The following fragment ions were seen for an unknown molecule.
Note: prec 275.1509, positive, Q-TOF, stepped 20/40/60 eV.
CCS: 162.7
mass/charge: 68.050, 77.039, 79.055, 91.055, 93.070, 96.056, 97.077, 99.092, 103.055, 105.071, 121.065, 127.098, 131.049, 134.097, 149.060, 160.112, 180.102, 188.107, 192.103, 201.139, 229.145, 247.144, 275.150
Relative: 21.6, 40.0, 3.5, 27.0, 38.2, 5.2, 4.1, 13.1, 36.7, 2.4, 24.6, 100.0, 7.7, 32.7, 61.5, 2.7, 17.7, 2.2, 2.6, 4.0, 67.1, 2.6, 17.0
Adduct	[M+H]+
Neutral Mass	274.1430
Precursor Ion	C14H19N4O2+
Neutral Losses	CH2O2 (formic acid (or H2O + CO)) to 229.145
Formula	C14H18N4O2
Groups	carboxylic acid, tertiary amine, benzene ring
Smiles	Cc1ccccc1C(C(=O)O)N(C)Cc1cn(C)nn1
